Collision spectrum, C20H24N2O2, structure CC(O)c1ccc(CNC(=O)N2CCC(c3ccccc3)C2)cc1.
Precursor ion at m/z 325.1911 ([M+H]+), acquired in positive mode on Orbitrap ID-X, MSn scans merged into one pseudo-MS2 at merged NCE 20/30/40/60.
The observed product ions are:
```text
43.0178 = 30 C2H3O+
65.0385 = 38
69.0334 = 14 C4H5O+
91.0542 = 100 C7H7+
115.0542 = 15 C9H7+
116.0620 = 14 C9H8+
117.0698 = 7 C9H9+
129.0698 = 7 C10H9+
131.0855 = 68 C10H11+
148.1121 = 46 C10H14N+
174.0915 = 31 C11H12NO+
307.1808 = 18 C20H23N2O+
```
